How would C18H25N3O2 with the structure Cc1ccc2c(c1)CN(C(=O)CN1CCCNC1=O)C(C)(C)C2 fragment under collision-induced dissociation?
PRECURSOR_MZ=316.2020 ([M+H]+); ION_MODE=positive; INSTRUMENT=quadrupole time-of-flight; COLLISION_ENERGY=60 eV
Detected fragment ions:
91.0549 4 C7H7+
105.0709 14 C8H9+
113.0718 100 C5H9N2O+
115.0551 4 C9H7+
116.0633 2 C9H8+
117.0703 5 C9H9+
119.0863 5 C9H11+
128.0626 4 C10H8+
129.0705 19 C10H9+
131.0866 14 C10H11+
141.0691 2 C11H9+
142.0780 2 C11H10+
144.0944 15 C11H12+
159.1177 17 C12H15+
CCS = 269.3
